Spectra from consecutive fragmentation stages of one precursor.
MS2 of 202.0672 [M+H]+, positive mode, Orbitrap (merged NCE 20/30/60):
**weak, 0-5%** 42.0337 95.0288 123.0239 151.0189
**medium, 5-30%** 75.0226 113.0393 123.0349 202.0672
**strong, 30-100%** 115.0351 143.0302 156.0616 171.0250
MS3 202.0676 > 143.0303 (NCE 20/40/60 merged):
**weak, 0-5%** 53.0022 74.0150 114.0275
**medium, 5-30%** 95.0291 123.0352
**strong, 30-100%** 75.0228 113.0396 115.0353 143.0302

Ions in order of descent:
C9H10F2NO2+ -(C2H5NO)-> C7H5F2O+
FORMULA: C9H9F2NO2
SMILES: CNC(C(=O)O)c1ccc(F)cc1F
NAME: 2-(2,4-difluorophenyl)-2-(methylamino)acetic acid
